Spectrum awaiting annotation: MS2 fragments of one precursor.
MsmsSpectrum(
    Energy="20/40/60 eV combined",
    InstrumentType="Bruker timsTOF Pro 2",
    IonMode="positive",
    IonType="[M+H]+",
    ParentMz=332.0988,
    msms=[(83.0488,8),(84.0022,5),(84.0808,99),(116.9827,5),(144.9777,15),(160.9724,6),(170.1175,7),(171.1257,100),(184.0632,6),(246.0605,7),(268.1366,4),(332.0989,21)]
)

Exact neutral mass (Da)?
331.0912
Looking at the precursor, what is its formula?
C14H22NO4S2+
Which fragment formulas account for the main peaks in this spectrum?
171.1257 C9H17NO2+; 144.9777 C5H5OS2+; 84.0808 C5H10N+
The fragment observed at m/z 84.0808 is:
C5H10N+
Interpret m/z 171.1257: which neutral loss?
C5H5O2S2
Empirical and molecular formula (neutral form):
C14H21NO4S2
Double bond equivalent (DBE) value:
5
Substructures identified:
sulfonamide, morpholine, thiophene
Molecular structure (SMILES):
Cc1ccsc1S(=O)(=O)N1CC(C)(C)OC2(CCOC2)C1
Structure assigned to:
7,7-dimethyl-9-[(3-methylthiophen-2-yl)sulfonyl]-2,6-dioxa-9-azaspiro[4.5]decane
